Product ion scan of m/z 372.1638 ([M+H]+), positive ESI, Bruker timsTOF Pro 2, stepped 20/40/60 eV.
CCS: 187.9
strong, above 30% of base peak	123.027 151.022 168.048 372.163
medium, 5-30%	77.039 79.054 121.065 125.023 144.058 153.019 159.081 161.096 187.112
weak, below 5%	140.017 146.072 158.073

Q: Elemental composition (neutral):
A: C21H25NO3S
Q: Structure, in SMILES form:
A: COc1ccc(C2(CNC(=O)c3sccc3C3CC3)CCOCC2)cc1
